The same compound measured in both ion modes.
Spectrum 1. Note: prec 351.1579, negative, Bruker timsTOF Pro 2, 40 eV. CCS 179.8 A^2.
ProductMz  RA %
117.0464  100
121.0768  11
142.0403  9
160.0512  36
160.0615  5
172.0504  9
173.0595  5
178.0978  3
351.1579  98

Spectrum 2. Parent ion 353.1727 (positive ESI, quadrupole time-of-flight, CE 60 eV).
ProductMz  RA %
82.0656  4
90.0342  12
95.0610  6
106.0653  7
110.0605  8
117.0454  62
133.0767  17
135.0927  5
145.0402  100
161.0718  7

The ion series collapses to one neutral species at 352.1652 from 351.1579 as [M-H]-; 352.1654 from 353.1727 as [M+H]+.
Elemental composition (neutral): C18H20N6O2
MS2 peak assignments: from the [M-H]- precursor, 172.0504 C9H6N3O-, 160.0512 C8H6N3O-, 142.0403 C8H4N3-, 121.0768 C7H9N2-, 117.0464 C7H5N2-
2D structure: CN1C(=O)CC(CNC(=O)c2cccc3[nH]cnc23)C1c1cnn(C)c1
